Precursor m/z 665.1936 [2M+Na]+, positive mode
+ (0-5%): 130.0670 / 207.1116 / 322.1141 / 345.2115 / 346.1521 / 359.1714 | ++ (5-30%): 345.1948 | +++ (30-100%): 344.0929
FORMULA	C17H12FN5O
SMILES	Fc1cc(CNc2nnc(-c3ccncc3)o2)c2ncccc2c1
INSTRUMENT	Bruker timsTOF Pro 2
COLLISION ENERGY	stepped 20/40/60 eV
CCS	248.9
